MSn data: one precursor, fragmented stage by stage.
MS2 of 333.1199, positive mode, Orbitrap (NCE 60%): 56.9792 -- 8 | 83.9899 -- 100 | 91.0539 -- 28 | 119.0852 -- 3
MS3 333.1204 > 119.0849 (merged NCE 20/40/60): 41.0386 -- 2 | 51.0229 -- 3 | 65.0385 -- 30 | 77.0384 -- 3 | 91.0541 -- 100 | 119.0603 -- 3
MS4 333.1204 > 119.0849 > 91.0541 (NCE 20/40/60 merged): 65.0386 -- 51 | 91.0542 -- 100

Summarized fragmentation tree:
C16H21N4S2+ -(C7H10N4S2)-> C9H11+ -(C2H4)-> C7H7+
adduct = [M+H]+
formula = C16H20N4S2
smiles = C(SCCC)c1nnc2sc(C(CC)c3ccccc3)nn12
name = 6-(1-phenylpropyl)-3-[(propylsulfanyl)methyl][1,2,4]triazolo[3,4-b][1,3,4]thiadiazole
